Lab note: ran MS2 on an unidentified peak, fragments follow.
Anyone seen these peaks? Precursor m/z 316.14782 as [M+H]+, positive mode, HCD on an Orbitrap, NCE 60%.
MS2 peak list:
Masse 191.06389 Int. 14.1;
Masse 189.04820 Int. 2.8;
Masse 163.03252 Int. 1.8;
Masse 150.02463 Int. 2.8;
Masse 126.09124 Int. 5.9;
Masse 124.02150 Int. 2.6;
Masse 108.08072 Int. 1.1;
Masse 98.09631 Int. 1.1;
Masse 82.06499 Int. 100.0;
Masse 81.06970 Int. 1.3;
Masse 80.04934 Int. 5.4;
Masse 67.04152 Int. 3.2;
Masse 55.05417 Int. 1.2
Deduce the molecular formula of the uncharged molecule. C17H21N3OS
Best-matching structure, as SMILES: n1c(C2CC2)sc2cc(NC(=O)CCC3CCNC3)ccc12
